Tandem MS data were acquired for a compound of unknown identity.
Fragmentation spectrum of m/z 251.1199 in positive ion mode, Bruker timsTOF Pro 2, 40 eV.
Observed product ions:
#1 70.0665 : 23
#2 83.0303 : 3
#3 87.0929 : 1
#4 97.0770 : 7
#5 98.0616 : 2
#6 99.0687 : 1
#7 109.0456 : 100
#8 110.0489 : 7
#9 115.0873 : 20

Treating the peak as [M+H]+ leaves a neutral of 251.1199 - 1.0073 = 250.1126 Da.
Mass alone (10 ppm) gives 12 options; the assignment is C13H15FN2O2, error +3.5 ppm, RDBE 7.
Peak-by-peak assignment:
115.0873 C5H11N2O+, loss of C8H5FO
109.0456 C7H6F+, loss of C6H10N2O2; fluorobenzyl
97.0770 C5H9N2+, loss of C8H7FO2
70.0665 C4H8N+, loss of C9H8FNO2
Substructure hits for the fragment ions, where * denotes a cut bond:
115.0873 *NC1CCCNC1=O
109.0456 *Cc1ccccc1F
The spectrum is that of 2-(2-fluorophenyl)-N-(2-oxopiperidin-3-yl)acetamide, C13H15FN2O2, SMILES O=C(Cc1ccccc1F)NC1CCCNC1=O.
